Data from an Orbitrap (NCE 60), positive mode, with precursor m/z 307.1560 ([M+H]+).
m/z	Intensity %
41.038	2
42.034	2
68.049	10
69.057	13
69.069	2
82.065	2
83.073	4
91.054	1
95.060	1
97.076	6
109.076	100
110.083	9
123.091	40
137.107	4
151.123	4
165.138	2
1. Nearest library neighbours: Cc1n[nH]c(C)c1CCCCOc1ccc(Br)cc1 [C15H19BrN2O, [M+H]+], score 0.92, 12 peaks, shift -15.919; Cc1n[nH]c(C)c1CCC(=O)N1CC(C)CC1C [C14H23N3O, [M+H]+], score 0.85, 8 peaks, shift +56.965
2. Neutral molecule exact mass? 306.1499
3. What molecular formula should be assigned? C17H23ClN2O
4. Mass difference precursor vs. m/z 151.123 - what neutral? C8H9ClO
5. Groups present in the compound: benzene ring; pyrazole; aryl chloride
6. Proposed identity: 2-chloro-4-methylphenyl 5-(3,5-dimethyl-1H-pyrazol-4-yl)pentyl ether
7. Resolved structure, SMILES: Cc1ccc(OCCCCCc2c(C)n[nH]c2C)c(Cl)c1
